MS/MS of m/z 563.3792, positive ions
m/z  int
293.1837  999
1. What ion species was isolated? [2M+Na]+
2. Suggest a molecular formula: C14H26N2O3
3. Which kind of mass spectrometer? Bruker timsTOF Pro 2
4. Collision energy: 20 eV
5. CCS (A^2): 237.1
